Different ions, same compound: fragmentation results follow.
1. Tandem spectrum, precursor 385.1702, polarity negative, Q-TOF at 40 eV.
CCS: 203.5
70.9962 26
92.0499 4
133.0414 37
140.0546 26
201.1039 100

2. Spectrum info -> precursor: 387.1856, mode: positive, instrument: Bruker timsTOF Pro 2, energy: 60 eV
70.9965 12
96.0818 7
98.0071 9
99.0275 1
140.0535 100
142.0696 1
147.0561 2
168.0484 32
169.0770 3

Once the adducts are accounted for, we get 386.1775 from 385.1702 as [M-H]-, 386.1783 from 387.1856 as [M+H]+.
Formula	C20H26N4O2S
Fragments	from the [M+H]+ precursor, 168.0484 C8H10NOS+; 140.0535 C7H10NS+; 98.0071 C4H4NS+; 96.0818 C6H10N+
Smiles	Cc1nc(C(C)C)sc1C(=O)Nc1ccccc1N1CCC(C(N)=O)CC1
